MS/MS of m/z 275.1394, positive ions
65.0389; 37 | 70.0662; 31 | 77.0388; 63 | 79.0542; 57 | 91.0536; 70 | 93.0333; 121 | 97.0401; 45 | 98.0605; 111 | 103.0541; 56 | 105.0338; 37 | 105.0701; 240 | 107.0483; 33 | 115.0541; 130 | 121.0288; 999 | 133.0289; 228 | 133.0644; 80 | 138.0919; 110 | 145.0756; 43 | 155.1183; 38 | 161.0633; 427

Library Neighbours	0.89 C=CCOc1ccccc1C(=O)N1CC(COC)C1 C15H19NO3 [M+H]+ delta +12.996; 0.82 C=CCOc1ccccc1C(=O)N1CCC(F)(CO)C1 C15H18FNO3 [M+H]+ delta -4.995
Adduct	[M+H]+
Candidate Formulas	C7H20ClFN6O2 (+0.3 ppm), C8H18N8OS (-1.1 ppm), C15H18N2O3 (+1.4 ppm); 18 CHNOPSFCl formulas within 10 ppm
Formula	C15H18N2O3
Precursor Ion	C15H19N2O3+
Groups	amide, lactam, benzene ring
Smiles	c1(OCC=C)ccccc1C(=O)NCC1CCC(=O)N1
Instrument	Bruker timsTOF Pro 2
Collision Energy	40 eV
Ccs	162.9
